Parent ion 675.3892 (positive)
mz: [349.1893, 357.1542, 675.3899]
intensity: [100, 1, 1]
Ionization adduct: [2M+Na]+. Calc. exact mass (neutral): 326.1994. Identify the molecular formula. C20H26N2O2. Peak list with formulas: 349.1893 C20H26N2NaO2+. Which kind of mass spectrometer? Bruker timsTOF Pro 2. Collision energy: stepped 20/40/60 eV. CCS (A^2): 264.0.
